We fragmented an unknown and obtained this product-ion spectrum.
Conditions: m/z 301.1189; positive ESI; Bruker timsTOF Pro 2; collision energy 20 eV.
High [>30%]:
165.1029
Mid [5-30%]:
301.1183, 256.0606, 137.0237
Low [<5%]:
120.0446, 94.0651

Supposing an [M+H]+ ion, M works out to 301.1189 - 1.0073 = 300.1116 Da.
Within 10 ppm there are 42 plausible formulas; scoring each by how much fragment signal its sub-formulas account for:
C9H16N8O2S -0.2 ppm, 100%
C13H17FN2O5 -1.8 ppm, 100%
C16H16N2O4 +2.1 ppm, 100%
C11H17ClN6O2 +4.9 ppm, 100%
C10H17N6O3P +5.5 ppm, 100%
Rather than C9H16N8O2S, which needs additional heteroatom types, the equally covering C16H16N2O4 is selected (+2.1 ppm, RDBE 10).
Product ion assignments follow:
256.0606 C14H10NO4+, loss of dimethylamine or ethylamine (C2H7N)
165.1029 C9H13N2O+, loss of C7H4O3
137.0237 C7H5O3+, loss of C9H12N2O
120.0446 C7H6NO+, loss of C9H11NO3
Bond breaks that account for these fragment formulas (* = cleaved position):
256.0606 *C(=O)c1cccc(NC(=O)c2c(O)cccc2O)c1
165.1029 *Nc1cccc(C(=O)NCC)c1
137.0237 *C(=O)c1c(O)cccc1O
Here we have N-[3-(ethylcarbamoyl)phenyl]-2,6-dihydroxybenzamide, C16H16N2O4, whose SMILES is CCNC(=O)c1cccc(NC(=O)c2c(O)cccc2O)c1.
